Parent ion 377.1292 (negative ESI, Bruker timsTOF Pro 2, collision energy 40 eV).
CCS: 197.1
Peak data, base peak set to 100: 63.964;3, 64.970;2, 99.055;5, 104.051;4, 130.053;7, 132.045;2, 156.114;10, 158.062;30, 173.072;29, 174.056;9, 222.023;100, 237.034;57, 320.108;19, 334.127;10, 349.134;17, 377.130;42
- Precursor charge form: [M-H]-
- exact_mass_neutral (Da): 378.1362
- Formula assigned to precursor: C17H21N4O4S-
- Assigned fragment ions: 237.034 C10H9N2O3S-; 222.023 C10H8NO3S-; 158.062 C10H8NO-
- Peak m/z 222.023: C10H8NO3S-
- Which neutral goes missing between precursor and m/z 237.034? C7H12N2O
- Elemental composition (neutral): C17H22N4O4S
- What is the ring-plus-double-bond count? 9
- What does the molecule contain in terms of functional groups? lactam; tertiary amine; sulfonamide; benzene ring; piperazine
- Structure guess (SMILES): Cc1nc(-c2ccc(S(=O)(=O)NCCCN3CCNC(=O)C3)cc2)co1
